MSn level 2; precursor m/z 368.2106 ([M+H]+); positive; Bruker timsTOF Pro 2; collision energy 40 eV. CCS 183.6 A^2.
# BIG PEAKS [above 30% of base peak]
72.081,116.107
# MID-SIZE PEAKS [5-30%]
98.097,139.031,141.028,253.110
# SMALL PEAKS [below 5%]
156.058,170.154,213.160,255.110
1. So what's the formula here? C19H30ClN3O2
2. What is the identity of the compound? 1-[2-(3-chlorophenyl)ethyl]-3-[2-(2,6-dimethylmorpholin-4-yl)-2-methylpropyl]urea
3. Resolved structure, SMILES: c1c(Cl)cccc1CCNC(=O)NCC(C)(C)N1CC(C)OC(C)C1
